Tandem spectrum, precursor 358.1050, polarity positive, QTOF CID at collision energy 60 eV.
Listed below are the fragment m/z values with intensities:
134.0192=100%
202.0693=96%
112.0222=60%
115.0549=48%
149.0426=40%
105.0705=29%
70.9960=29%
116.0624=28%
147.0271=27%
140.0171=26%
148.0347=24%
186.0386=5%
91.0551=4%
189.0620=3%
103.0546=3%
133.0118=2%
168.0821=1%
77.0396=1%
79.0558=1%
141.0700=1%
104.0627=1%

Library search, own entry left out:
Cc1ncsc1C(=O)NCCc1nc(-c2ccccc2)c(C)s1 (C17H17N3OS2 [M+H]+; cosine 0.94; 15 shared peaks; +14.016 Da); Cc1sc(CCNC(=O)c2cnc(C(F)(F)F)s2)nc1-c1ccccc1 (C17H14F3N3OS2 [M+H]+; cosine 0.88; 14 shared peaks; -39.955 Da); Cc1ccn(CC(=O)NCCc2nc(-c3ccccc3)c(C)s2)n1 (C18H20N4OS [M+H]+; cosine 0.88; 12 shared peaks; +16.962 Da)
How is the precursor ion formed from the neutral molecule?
[M+H]+
Formulas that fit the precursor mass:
C16H20ClNO6 (-0.5 ppm), C18H19N3OS2 (+2.2 ppm), C26H12FN (+6.6 ppm), C10H18ClF2N7OS (+7.6 ppm); 101 CHNOPSFCl formulas within 10 ppm
Based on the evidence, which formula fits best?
C18H19N3OS2
Molecular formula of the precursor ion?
C18H20N3OS2+
What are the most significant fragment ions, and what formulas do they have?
202.0693 C12H12NS+; 189.0620 C11H11NS+; 186.0386 C11H8NS+; 140.0171 C6H6NOS+; 112.0222 C5H6NS+
Total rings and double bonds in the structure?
11
Q: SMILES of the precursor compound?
Cc1nc(C)c(C(=O)NCCc2nc(-c3ccccc3)c(C)s2)s1
